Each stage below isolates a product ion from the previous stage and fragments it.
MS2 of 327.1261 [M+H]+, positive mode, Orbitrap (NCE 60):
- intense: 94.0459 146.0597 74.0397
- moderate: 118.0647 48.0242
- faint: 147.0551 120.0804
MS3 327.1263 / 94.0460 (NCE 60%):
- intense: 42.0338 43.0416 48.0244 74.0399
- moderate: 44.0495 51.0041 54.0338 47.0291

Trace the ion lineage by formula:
C14H17F2N4O3+, minus C11H11N3O3 gives C3H6F2N+
1. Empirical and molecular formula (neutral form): C14H16F2N4O3
2. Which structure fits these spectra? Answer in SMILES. C1(c2ccc(NC(=O)C(N)CC(F)F)cc2)CC(=O)NC(=O)N1
